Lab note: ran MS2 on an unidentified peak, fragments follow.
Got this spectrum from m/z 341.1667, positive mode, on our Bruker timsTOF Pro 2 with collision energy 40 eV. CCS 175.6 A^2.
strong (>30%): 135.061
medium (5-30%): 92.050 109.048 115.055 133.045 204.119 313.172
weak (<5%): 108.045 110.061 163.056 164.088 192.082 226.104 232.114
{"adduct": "[M+H]+", "fragments": "135.061 C9H8F+; 133.045 C9H6F+; 115.055 C9H7+", "formula": "C20H21FN2O2", "rdbe": "11", "groups": "amide; benzene ring; pyridine; pyrrolidine; aryl fluoride", "smiles": "O=C(N1CCC(OCc2ccncc2)C1)C1(c2cccc(F)c2)CC1"}
